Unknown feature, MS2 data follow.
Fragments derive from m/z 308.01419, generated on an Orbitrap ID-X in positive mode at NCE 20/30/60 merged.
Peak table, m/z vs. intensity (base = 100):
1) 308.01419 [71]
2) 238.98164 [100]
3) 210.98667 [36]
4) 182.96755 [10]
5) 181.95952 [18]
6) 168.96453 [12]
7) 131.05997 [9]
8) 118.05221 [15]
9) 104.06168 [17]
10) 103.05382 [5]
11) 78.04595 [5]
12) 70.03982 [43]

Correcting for [M+H]+, the parent compound comes out at 308.01419 - 1.0073 = 307.0069 Da.
The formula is C11H10BrN5O (+0.1 ppm, RDBE 9).
Explained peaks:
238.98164 C9H8BrN2O+, loss of C2H3N3
210.98667 C8H8BrN2+, loss of C3H3N3O
182.96755 C7H6BrN+, loss of C4H5N4O
181.95952 C7H5BrN+, loss of C4H6N4O
131.05997 C8H7N2+, loss of C3H4BrN3O
118.05221 C7H6N2+, loss of C4H5BrN3O
70.03982 C2H4N3+, loss of C9H7BrN2O
Assigned: N'-(3-bromobenzylidene)-2-(1H-1,2,4-triazol-1-yl)acetohydrazide / C11H10BrN5O / O=C(Cn1cncn1)NN=Cc1cccc(Br)c1
